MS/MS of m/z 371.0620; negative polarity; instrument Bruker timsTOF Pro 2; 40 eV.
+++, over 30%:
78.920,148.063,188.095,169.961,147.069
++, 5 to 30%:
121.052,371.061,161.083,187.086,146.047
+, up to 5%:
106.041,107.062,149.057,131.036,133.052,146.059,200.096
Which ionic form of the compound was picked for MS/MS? [M-H]-
Elemental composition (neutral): C16H17BrN6
Major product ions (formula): 188.095 C9H10N5-, 187.086 C9H9N5-, 169.961 C6H5BrN-, 161.083 C8H9N4-, 148.063 C6H6N5-, 147.069 C7H7N4-, 121.052 C5H5N4-, 78.920 Br-
Structural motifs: aniline nitrogen, benzene ring, pyrrolidine, pyrazole, pyrimidine, aryl bromide
What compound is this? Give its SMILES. Cn1ncc2c(NC3CCN(c4ccccc4Br)C3)ncnc21
Give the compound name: 1-(2-bromophenyl)-N-{1-methyl-1H-pyrazolo[3,4-d]pyrimidin-4-yl}pyrrolidin-3-amine
